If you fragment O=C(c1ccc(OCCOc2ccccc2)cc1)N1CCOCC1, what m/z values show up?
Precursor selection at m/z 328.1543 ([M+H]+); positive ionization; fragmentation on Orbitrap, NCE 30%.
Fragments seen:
Mass	Relative	label
328.154	15.9	C19H22NO4+
241.086	100.0	C15H13O3+
121.065	9.7	C8H9O+
121.028	30.8	C7H5O2+
114.055	2.9	C5H8NO2+
